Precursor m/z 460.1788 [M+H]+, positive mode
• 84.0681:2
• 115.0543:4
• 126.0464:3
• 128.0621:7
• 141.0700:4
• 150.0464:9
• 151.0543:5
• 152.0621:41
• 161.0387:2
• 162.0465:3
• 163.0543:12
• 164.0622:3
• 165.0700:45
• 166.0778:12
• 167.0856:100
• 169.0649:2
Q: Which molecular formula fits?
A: C27H26ClN3O2
Q: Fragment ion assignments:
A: 167.0856 C13H11+, 166.0778 C13H10+, 165.0700 C13H9+, 163.0543 C13H7+, 141.0700 C11H9+, 128.0621 C10H8+, 115.0543 C9H7+
Q: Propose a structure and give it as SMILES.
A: O=C1CC(N2CCN(C(c3ccccc3)c3ccccc3)CC2)C(=O)N1c1ccccc1Cl
Q: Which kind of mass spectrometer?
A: Orbitrap ID-X, MSn scans merged into one pseudo-MS2
Q: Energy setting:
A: stepped or merged NCE 15/20/40/60
